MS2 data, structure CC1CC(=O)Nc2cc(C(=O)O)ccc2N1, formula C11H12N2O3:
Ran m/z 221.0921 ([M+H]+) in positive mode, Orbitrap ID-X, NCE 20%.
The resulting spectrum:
179.0817:1000
161.0711:143
203.0817:88
135.0554:65
221.0924:52
69.0334:28
